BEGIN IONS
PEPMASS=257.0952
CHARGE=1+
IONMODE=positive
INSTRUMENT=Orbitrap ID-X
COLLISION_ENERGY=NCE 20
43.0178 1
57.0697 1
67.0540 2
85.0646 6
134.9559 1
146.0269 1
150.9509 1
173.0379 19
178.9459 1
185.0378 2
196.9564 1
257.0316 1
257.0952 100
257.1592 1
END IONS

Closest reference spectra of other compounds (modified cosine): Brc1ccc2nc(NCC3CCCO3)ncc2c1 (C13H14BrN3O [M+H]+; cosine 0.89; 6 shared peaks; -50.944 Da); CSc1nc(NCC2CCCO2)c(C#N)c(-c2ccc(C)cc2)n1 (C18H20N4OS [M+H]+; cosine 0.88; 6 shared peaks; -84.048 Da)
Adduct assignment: [M+H]+
Empirical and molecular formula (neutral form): C11H16N2O3S
Molecular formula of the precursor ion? C11H17N2O3S+
RDBE: 5
Predicted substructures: ester, methoxy, thiazole
Identify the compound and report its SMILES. COC(=O)c1sc(NCC2CCCO2)nc1C
